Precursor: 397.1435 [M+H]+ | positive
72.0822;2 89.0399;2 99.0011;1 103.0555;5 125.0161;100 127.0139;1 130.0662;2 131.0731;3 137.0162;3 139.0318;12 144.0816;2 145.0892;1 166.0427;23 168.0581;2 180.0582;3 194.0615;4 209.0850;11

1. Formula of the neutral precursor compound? C21H21ClN4O2
2. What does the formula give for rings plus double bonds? 13
3. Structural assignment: O=C1CN(CCc2nc3ccccc3c(=O)[nH]2)CCN1Cc1ccc(Cl)cc1
4. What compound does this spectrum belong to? 2-(2-{4-[(4-chlorophenyl)methyl]-3-oxopiperazin-1-yl}ethyl)-3,4-dihydroquinazolin-4-one
5. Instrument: Bruker timsTOF Pro 2
6. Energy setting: 60 eV
7. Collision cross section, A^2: 190.8
